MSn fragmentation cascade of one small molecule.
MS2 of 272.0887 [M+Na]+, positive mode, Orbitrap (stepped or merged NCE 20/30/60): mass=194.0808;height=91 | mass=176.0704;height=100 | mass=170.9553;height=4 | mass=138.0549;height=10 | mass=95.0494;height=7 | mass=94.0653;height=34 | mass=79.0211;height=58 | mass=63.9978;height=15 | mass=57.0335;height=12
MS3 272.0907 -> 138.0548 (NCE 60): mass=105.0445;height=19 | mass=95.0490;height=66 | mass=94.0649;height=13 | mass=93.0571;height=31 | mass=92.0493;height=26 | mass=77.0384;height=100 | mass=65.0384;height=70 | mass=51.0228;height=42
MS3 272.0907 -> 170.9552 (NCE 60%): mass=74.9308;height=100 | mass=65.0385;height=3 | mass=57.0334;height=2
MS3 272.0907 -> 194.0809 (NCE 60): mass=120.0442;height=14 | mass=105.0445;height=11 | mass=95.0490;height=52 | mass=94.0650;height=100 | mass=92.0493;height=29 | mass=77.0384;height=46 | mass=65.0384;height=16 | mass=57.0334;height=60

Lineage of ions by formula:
C13H15NNaO4+ -(C3H3NaO)-> C10H12NO3+
{"formula": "C13H15NO4", "smiles": "O(C)c1ccc(C)cc1N1CC(C(=O)O)CC1=O"}
